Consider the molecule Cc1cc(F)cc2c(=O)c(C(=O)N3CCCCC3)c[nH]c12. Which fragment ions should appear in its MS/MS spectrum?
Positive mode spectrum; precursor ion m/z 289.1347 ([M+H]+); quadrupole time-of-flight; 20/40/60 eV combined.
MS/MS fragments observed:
[204.0463,1.00]
[148.0570,0.32]
[86.0973,0.32]
[289.1350,0.29]
[176.0519,0.17]
[101.0394,0.13]
[160.0567,0.08]
[128.0505,0.05]
[121.0460,0.04]
[222.0559,0.03]
CCS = 164.6
